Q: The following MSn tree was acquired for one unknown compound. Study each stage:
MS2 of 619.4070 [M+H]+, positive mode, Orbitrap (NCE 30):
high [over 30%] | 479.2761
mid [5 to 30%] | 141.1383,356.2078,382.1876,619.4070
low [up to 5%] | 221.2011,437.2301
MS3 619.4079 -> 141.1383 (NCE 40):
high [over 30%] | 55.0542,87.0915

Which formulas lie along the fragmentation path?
C34H51N8O3+ -(C26H34N6O3)-> C8H17N2+
FORMULA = C34H50N8O3
CLASS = Pteridines and derivatives
NAME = Volasertib
SMILES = CCC1C(=O)N(C)c2cnc(Nc3ccc(C(=O)NC4CCC(N5CCN(CC6CC6)CC5)CC4)cc3OC)nc2N1C(C)C
